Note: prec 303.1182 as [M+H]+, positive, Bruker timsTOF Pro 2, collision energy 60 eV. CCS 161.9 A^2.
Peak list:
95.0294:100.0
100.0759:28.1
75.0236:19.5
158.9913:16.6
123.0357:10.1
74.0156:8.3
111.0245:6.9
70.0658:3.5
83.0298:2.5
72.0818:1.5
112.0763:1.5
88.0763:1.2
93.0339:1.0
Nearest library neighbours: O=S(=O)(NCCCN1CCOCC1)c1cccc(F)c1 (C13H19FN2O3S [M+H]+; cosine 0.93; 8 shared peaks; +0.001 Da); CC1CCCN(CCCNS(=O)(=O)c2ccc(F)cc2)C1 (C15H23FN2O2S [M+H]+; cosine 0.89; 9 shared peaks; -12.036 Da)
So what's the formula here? C13H19FN2O3S
The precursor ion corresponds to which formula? C13H20FN2O3S+
Give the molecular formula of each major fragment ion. 158.9913 C6H4FO2S+; 100.0759 C5H10NO+; 95.0294 C6H4F+; 74.0156 C6H2+; 70.0658 C4H8N+
Putative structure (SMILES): O=S(=O)(NCCCN1CCOCC1)c1ccccc1F
